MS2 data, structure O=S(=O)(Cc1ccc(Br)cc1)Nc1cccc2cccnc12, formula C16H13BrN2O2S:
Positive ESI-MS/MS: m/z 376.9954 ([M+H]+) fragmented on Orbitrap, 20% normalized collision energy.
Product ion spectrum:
144.068 9
168.965 100
233.107 6
313.034 16
376.995 4
